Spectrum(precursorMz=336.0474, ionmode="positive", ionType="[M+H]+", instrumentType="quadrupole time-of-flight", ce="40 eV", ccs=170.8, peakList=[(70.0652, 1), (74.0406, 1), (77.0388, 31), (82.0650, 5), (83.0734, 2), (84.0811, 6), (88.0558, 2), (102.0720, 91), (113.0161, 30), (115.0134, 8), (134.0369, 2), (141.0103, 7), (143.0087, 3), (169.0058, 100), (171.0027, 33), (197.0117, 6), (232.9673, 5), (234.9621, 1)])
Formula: C13H15ClFNO4S
Name: 3-chloro-5-[(3-fluoropiperidin-1-yl)sulfonyl]-2-methylbenzoic acid
Smiles: Cc1c(Cl)cc(S(=O)(=O)N2CCCC(F)C2)cc1C(=O)O
